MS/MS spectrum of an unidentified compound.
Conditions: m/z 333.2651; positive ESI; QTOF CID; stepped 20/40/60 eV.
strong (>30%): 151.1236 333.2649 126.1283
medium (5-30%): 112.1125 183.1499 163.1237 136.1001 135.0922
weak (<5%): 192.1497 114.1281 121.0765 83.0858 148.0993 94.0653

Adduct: [M+H]+
Formula: C19H32N4O
Smiles: N1(CC(=O)N2CC(C)CC(C)C2)CCc2c(nc(C(C)C)n2C)C1
